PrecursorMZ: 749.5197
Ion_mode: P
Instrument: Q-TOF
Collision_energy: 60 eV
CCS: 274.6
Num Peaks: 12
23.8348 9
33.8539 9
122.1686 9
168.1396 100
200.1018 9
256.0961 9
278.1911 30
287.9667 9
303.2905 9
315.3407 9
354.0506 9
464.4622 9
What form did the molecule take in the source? [2M+H]+. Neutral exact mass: 374.2569. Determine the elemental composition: C22H34N2O3. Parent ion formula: C44H69N4O6+. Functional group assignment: amide; methoxy; benzene ring; pyrrolidine. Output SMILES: COc1ccc(C(C)(C)CNC(=O)C2CCCN2C(=O)CC(C)(C)C)cc1.
